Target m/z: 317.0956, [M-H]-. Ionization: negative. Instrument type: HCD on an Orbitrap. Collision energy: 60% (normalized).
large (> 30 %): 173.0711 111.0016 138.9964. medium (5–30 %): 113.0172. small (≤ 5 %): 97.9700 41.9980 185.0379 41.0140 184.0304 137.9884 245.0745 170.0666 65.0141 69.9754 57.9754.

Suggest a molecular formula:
C16H18N2O3S
Annotate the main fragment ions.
138.9964 C5H3N2OS-, 113.0172 C4H5N2S-, 111.0016 C4H3N2S-
Molecular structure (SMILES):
CCOC(=O)c1sc(NC(=O)CCc2ccccc2)nc1C
